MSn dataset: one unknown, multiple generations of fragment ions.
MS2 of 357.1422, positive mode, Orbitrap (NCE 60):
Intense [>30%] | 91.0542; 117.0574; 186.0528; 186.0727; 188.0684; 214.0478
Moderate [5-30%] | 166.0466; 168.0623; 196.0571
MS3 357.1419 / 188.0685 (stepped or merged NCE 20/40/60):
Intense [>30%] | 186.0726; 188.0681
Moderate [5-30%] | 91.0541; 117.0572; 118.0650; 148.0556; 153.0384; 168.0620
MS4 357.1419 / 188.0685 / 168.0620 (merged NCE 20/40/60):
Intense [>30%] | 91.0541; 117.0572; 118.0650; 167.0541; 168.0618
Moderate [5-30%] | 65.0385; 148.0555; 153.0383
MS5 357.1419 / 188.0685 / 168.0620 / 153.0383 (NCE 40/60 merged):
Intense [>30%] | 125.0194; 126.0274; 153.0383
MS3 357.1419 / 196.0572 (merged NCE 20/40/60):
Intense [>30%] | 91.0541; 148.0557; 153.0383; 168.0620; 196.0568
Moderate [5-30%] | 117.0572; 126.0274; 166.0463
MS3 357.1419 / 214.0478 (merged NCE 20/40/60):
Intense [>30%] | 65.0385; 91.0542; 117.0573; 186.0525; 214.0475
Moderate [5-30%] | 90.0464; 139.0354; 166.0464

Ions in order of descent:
C17H20F3N2O3+, minus C8H11NO3 gives C9H9F3N+, minus FH gives C9H8F2N+, minus CH3 gives C8H5F2N+
C17H20F3N2O3+, minus C7H12FNO2 gives C10H8F2NO+
C17H20F3N2O3+, minus C7H13NO2 gives C10H7F3NO+
Ionized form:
[M+H]+
MolecularFormula:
C17H19F3N2O3
What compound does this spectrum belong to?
2-{1-[2-cyclopropyl-6-(trifluoromethyl)pyridine-4-carbonyl]piperidin-3-yl}acetic acid
Structure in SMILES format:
C1CC1c1cc(C(=O)N2CCCC(CC(=O)O)C2)cc(C(F)(F)F)n1
